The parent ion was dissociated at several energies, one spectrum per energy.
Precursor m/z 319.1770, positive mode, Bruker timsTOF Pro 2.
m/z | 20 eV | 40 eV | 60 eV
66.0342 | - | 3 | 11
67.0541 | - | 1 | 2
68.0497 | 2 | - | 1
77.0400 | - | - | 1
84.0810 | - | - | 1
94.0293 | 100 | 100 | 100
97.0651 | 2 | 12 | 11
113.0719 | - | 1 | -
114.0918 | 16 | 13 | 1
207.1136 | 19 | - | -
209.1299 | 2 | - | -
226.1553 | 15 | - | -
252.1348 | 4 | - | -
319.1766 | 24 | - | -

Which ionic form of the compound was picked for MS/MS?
[M+H]+
What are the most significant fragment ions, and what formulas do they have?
226.1553 C11H20N3O2+, 207.1136 C11H15N2O2+, 114.0918 C6H12NO+, 97.0651 C6H9O+, 94.0293 C5H4NO+, 66.0342 C4H4N+
Chemical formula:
C16H22N4O3
Connectivity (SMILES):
CC(C)c1noc(C(NC(=O)c2ccc[nH]2)C2CCOCC2)n1
